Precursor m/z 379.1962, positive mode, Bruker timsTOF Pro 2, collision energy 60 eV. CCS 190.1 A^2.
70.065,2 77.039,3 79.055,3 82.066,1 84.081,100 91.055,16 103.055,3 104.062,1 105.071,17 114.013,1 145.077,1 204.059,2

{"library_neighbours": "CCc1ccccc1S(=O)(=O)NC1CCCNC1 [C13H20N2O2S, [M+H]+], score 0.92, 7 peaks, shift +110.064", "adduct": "[M+H]+", "formula": "C22H26N4S", "fragments": "105.071 C8H9+, 91.055 C7H7+, 84.081 C5H10N+, 79.055 C6H7+", "groups": "tertiary amine; thioether; benzene ring; pyrrolidine", "smiles": "c1ccc(CCSc2nnc(CN3CCCC3)n2Cc2ccccc2)cc1", "name": "4-benzyl-3-[(2-phenylethyl)sulfanyl]-5-[(pyrrolidin-1-yl)methyl]-4H-1,2,4-triazole"}
